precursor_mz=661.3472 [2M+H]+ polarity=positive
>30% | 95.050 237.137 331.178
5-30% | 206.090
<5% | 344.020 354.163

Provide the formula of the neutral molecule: C17H22N4O3
For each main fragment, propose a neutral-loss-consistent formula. 331.178 C17H23N4O3+, 95.050 C6H7O+
How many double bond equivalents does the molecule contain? 9
Putative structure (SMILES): Cc1ccc(CN(C)C(=O)C2CC(=O)N(C)C2c2nccn2C)o1
Instrument: Bruker timsTOF Pro 2
Which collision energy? 20/40/60 eV combined
CCS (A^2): 238.4
